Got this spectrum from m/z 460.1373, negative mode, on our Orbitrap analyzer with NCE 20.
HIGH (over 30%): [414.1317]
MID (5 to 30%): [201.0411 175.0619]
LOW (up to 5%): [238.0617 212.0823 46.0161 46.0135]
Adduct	[M+HCOO]-
Formula	C21H17N7O3
Fragments	414.1317 C21H16N7O3-, 201.0411 C9H5N4O2-, 175.0619 C8H7N4O-
Smiles	Cc1c(C(=O)Nc2cccc(C(=O)Nc3ccncc3)c2)cnn1-c1ccc(=O)[nH]n1
